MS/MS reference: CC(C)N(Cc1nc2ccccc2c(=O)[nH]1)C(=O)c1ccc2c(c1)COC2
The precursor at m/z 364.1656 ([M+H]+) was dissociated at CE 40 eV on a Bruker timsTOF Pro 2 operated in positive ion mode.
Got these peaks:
91.054|234
119.050|615
147.045|999
Ion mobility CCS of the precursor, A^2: 191.7
